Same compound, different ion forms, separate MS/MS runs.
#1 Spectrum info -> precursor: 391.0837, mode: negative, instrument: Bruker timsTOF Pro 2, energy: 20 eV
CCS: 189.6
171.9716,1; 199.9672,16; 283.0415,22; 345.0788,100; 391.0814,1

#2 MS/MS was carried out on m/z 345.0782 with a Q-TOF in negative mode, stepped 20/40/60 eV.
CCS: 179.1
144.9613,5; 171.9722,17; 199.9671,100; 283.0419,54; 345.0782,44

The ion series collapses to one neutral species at 346.0855 from 391.0837 as [M+HCOO]-, 346.0855 from 345.0782 as [M-H]-.
formula	C15H20Cl2N2O3
fragments	from the [M-H]- precursor, 283.0419 C13H13Cl2N2O-, 199.9671 C8H4Cl2NO-, 171.9722 C7H4Cl2N-, 144.9613 C6H3Cl2-
smiles	O=C(NCc1ccc(Cl)c(Cl)c1)N1CCCC(OCCO)C1
name	N-[(3,4-dichlorophenyl)methyl]-3-(2-hydroxyethoxy)piperidine-1-carboxamide
